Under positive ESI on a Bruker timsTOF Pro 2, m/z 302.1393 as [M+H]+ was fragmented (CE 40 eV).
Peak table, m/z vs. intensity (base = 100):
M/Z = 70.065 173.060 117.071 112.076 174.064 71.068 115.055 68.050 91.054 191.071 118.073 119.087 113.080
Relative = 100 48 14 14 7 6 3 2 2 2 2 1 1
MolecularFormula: C17H19NO4. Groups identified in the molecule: ester; amide; benzene ring; pyrrolidine; furan. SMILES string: C(=O)(OC1CCN(C(C)=O)C1)c1cc2cc(C)c(C)cc2o1.
